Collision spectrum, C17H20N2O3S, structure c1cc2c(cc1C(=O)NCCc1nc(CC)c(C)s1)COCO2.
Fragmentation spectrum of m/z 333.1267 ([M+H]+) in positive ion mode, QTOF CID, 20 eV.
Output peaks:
Mass:
333.127 154.069 303.117 163.040 133.029 180.066
intensity:
100 78 33 27 9 2
label:
[C17H21N2O3S+] [C8H12NS+] [C16H19N2O2S+] [C9H7O3+] [C8H5O2+] [C9H10NO3+]
